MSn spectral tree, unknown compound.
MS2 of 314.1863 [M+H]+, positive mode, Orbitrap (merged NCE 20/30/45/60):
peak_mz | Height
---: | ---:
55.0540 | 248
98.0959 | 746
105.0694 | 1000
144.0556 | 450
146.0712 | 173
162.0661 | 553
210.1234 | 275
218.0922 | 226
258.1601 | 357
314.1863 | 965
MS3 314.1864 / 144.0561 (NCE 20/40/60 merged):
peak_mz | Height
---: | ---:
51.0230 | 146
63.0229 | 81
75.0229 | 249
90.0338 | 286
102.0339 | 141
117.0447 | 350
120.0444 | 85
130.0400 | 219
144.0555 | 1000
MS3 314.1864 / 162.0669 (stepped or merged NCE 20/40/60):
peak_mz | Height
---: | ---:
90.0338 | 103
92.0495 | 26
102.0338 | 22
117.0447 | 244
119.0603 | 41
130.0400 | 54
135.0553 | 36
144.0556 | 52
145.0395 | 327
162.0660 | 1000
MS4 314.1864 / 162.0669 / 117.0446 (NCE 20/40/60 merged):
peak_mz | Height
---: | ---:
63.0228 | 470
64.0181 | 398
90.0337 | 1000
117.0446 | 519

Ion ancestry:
C18H24N3O2+, minus C10H18O2 gives C8H6N3+
C18H24N3O2+, minus C10H16O gives C8H8N3O+, minus CH3NO gives C7H5N2+
Molecular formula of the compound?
C18H23N3O2
Best-matching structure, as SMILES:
CCOC(=O)c1nc(NC2CCCCCC2)c2ccccc2n1
